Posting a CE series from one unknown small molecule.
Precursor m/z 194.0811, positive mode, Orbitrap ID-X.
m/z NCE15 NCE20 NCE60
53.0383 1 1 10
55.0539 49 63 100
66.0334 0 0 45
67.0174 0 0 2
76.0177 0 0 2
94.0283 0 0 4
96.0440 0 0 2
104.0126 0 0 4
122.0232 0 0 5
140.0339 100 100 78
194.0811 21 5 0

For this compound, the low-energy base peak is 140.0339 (C6H6NO3+) and the high-energy base peak is 55.0539 (C4H7+).
State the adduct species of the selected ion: [M+H]+. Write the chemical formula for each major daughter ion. 140.0339 C6H6NO3+; 66.0334 C4H4N+; 55.0539 C4H7+. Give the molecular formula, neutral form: C10H11NO3. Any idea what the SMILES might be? O=C(O)c1ccnc(OC2CCC2)c1. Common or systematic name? 2-cyclobutoxypyridine-4-carboxylic acid.
